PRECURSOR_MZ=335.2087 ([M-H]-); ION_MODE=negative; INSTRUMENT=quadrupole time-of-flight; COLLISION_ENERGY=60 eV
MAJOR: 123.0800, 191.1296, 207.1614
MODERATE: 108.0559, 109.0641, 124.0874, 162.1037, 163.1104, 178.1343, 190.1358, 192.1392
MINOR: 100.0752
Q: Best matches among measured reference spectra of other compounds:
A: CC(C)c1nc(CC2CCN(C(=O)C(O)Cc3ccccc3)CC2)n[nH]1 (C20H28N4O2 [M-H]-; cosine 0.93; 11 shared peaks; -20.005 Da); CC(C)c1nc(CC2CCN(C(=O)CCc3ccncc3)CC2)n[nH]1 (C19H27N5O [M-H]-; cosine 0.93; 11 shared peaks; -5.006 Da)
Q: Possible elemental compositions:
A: C17H28N4O3 (-0.5 ppm), C11H29N8O2P (+2.6 ppm), C15H27F3N4O (+6.8 ppm); 18 CHNOPSFCl formulas within 10 ppm
Q: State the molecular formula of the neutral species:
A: C17H28N4O3
Q: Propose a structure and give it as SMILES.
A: CC(C)c1nc(CC2CCN(C(=O)C(C(=O)O)C(C)C)CC2)n[nH]1
